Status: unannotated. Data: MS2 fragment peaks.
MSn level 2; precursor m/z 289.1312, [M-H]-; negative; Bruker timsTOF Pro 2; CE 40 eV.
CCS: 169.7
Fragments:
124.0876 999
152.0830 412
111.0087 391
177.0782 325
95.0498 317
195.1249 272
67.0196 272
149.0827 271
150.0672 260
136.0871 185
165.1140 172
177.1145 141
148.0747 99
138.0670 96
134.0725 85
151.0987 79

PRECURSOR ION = C14H17N4O3-
FRAGMENTS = 195.1249 C9H15N4O-, 177.0782 C8H9N4O-, 152.0830 C7H10N3O-, 150.0672 C7H8N3O-, 149.0827 C7H9N4-, 136.0871 C7H10N3-, 124.0876 C6H10N3-, 67.0196 C4H3O-
FORMULA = C14H18N4O3
NAME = 4-(furan-2-carbonyl)-2-(3-propyl-1H-1,2,4-triazol-5-yl)morpholine
SMILES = CCCc1n[nH]c(C2CN(C(=O)c3ccco3)CCO2)n1
